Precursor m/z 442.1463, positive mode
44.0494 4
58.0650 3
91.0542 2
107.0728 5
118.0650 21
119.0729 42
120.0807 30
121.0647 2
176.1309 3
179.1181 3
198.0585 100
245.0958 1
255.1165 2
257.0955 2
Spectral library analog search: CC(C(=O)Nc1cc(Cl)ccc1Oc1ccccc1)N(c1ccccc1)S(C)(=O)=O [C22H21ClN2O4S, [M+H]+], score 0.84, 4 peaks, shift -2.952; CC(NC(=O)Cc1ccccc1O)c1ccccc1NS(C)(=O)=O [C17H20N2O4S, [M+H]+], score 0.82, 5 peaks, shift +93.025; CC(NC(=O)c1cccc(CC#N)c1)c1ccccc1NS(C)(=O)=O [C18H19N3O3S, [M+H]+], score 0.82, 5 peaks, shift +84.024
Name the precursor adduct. [M+H]+
Enter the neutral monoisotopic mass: 441.1392
Which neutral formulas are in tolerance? C19H27N3O5S2 (-0.4 ppm), C23H19N7OS (+4.2 ppm), C15H28Cl2F3N3O4 (-4.2 ppm); 110 CHNOPSFCl formulas within 5 ppm
Proposed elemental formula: C19H27N3O5S2
What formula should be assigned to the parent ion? C19H28N3O5S2+
Can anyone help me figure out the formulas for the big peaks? 198.0585 C9H12NO2S+, 176.1309 C11H16N2+, 120.0807 C8H10N+, 119.0729 C8H9N+, 118.0650 C8H8N+, 107.0728 C7H9N+, 58.0650 C3H8N+, 44.0494 C2H6N+
What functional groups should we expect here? tertiary amine; aniline nitrogen; sulfonamide; benzene ring
Which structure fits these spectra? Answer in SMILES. c1cc(CCN(C)CCOc2ccc(NS(C)(=O)=O)cc2)ccc1NS(C)(=O)=O
What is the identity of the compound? Dofetilide
Instrument: Orbitrap ID-X
Collision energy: NCE 45%
